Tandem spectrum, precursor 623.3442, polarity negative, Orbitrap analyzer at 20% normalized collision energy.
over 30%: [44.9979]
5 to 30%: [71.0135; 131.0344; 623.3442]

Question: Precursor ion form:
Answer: [M+HCOO]-
Question: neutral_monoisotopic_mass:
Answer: 578.3455
Question: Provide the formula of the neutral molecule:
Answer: C32H50O9
Question: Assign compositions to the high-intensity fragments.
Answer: 131.0344 C5H7O4-; 71.0135 C3H3O2-; 44.9979 CHO2-
Question: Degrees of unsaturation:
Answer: 8
Question: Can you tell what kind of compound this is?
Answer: Steroidal glycosides
Question: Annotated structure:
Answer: CC1CCC2(OC1)OC1CC3C4CC=C5CC(O)CC(OC6OCC(O)C(O)C6O)C5(C)C4CCC3(C)C1(O)C2C
